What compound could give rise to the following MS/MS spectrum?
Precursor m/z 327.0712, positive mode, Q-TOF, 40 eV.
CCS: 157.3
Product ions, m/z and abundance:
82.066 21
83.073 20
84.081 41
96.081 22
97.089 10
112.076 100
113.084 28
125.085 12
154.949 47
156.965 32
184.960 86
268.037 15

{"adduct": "[M+H]+", "formula": "C14H19BrN2O2", "smiles": "C(NC)C1CCN(C(=O)COc2cccc(Br)c2)C1"}
